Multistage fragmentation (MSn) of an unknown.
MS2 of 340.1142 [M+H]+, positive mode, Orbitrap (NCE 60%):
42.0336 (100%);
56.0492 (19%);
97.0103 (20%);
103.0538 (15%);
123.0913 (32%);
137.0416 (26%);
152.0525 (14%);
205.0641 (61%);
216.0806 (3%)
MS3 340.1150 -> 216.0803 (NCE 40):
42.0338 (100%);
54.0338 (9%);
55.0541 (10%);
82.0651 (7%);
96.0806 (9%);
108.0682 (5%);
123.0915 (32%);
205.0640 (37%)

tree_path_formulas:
C15H22N3O2S2+ -(C7H8S)-> C8H14N3O2S+
Molecular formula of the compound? C15H21N3O2S2
Give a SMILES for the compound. c1(C2CCN(S(=O)(=O)c3cn(C)c(C(C)C)n3)C2)ccsc1
